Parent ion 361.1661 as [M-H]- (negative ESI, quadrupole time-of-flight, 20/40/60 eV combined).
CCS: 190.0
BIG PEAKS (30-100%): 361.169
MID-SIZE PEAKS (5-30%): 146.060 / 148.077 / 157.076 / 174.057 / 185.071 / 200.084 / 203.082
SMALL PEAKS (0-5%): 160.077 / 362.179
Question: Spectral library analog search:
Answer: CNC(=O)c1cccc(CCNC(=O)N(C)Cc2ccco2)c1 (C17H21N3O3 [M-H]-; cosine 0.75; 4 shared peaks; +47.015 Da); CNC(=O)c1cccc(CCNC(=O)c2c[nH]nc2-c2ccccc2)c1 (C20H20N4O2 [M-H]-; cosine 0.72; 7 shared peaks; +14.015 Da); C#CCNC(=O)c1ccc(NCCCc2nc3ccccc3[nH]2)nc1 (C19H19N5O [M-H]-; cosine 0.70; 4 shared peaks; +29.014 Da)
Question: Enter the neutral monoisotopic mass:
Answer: 362.1743
Question: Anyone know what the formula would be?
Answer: C21H22N4O2
Question: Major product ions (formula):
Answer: 203.082 C11H11N2O2-, 157.076 C10H9N2-, 148.077 C9H10NO-
Question: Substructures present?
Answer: amide, benzene ring, pyrazole
Question: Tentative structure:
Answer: CNC(=O)c1cccc(CCNC(=O)c2cn(C)nc2-c2ccccc2)c1
